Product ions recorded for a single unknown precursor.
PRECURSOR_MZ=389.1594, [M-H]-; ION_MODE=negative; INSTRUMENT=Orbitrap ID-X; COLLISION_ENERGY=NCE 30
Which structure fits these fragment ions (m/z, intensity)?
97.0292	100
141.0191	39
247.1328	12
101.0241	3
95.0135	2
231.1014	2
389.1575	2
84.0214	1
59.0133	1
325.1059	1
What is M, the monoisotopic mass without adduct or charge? 390.1679
Elemental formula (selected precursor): C21H25O7-
Peak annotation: 247.1328 C15H19O3-, 141.0191 C6H5O4-, 97.0292 C5H5O2-
Write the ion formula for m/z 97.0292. C5H5O2-
Precursor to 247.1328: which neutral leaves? C6H6O4
Determine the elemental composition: C21H26O7
RDBE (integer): 9
Predicted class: Naphthofurans
What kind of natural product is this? Terpenoids > Sesquiterpenoids
Identify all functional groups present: carboxylic acid; ester; lactone; alcohol
Best-matching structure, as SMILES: CC1(C)CCCC2(C)C1C(OC(=O)C=CC=CC(=O)O)C=C1COC(=O)C12O
